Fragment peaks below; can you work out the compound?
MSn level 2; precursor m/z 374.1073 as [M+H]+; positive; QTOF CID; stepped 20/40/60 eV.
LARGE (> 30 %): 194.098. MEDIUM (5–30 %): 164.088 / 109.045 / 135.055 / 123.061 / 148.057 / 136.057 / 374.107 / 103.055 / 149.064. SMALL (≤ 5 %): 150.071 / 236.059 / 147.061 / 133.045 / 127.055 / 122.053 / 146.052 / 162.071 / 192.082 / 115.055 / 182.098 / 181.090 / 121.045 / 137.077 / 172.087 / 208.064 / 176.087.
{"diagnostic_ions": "109.045 = fluorobenzyl", "formula": "C19H17ClFN3O2", "rdbe": "12", "smiles": "c1cc(Cl)cc(-c2noc(CN3CCOC(c4ccc(F)cc4)C3)n2)c1"}
